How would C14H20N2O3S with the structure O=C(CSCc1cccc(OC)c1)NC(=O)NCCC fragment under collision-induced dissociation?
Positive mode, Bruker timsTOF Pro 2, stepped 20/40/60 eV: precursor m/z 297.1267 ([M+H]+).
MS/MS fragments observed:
77.039:5[C6H5+] 78.047:4[C6H6+] 91.055:20[C7H7+] 106.042:2[C7H6O+] 121.066:100[C8H9O+] 167.053:12[C9H11OS+] 195.048:8[C10H11O2S+] 212.075:3[C10H14NO2S+]
